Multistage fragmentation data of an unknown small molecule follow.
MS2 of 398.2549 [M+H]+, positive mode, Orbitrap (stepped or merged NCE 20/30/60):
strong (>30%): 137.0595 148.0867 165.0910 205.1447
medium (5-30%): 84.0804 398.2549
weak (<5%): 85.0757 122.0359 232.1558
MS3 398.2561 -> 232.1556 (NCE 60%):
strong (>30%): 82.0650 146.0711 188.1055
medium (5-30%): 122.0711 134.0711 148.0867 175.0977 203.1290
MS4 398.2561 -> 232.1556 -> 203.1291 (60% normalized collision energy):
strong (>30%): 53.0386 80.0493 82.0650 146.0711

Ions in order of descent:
C22H32N5O2+ -(C10H14O2)-> C12H18N5+ -(CH3N)-> C11H15N4+
What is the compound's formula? C22H31N5O2
Is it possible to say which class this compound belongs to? Diazinanes / Piperazines
What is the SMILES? N1(Cc2ccc(OCC)c(OC)c2)CCc2nc(N3CCN(C)CC3)ncc2C1
Chemical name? 1-{6-[(4-ETHOXY-3-METHOXYPHENYL)METHYL]-5H,6H,7H,8H-PYRIDO[4,3-D]PYRIMIDIN-2-YL}-4-METHYLPIPERAZINE
